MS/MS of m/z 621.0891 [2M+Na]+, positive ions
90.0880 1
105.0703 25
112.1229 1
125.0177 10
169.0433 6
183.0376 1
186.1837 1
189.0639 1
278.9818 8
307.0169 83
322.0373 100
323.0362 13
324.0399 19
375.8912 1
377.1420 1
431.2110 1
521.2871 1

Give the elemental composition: C12H14ClN3O2S
Q: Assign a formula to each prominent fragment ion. 105.0703 C8H9+
Structural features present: benzene ring, aryl chloride
Annotated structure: CCOc1cccc(Cl)c1Cn1cnnc1S(C)=O
MS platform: Bruker timsTOF Pro 2
Collision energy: 60 eV
CCS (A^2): 230.8
